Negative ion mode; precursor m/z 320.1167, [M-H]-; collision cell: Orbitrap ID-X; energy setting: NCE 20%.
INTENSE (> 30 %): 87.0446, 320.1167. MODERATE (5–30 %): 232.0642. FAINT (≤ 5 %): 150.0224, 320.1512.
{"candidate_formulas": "C11H21Cl2N7 (+1.3 ppm), C13H23NO6S (-2.0 ppm), C11H17F2N5O4 (-2.8 ppm), C9H17ClFN9O (+3.5 ppm), C12H21FN3O4P (-4.3 ppm); 23 CHNOPSFCl formulas within 5 ppm", "formula": "C13H23NO6S", "fragments": "232.0642 C9H14NO4S-; 87.0446 C4H7O2-", "smiles": "CC(C)(C(=O)O)C1(O)CCN(S(=O)(=O)C2CCOC2)CC1"}
